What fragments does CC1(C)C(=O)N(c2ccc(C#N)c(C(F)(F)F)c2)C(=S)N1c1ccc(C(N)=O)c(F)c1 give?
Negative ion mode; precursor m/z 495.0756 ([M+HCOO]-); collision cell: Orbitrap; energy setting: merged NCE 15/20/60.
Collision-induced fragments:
41.998/9 CNO-
44.998/100
138.036/3 C7H5FNO-
170.008/3
223.088/18
279.054/4
322.060/79
449.069/27 C20H13F4N4O2S-
451.085/24 C20H15F4N4O2S-
495.074/7
